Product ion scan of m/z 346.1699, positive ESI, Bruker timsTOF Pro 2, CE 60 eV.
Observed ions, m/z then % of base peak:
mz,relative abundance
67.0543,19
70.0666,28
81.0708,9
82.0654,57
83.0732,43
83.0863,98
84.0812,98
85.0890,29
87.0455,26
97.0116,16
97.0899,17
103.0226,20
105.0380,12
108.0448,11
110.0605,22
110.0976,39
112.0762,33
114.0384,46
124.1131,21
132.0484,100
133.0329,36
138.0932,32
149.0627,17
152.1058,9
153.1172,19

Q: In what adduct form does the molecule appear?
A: [M+H]+
Q: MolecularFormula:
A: C16H27NO5S
Q: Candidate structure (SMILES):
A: CC(C)(C(=O)O)C(=O)N1CCC(S(=O)(=O)C2CCCCC2)CC1
